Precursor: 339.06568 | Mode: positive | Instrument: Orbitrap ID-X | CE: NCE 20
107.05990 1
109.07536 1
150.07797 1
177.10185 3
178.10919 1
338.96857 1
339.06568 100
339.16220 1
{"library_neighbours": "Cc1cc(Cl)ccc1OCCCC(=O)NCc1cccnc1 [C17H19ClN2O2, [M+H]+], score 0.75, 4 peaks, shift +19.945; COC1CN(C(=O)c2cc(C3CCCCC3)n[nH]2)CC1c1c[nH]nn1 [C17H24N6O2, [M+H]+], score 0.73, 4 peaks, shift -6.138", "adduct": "[M+H]+", "candidate_formulas": "C14H12ClFN4O3 (+0.6 ppm), C9H9F3N6O5 (-0.7 ppm), C16H16Cl2N2O2 (-1.4 ppm), C12H16F6S2 (-4.0 ppm), C9H12ClF5N4O2 (+4.5 ppm); 61 CHNOPSFCl formulas within 5 ppm", "formula": "C16H16Cl2N2O2", "rdbe": "9", "smiles": "O=C(CCCOc1ccc(Cl)cc1Cl)NCc1ccncc1"}
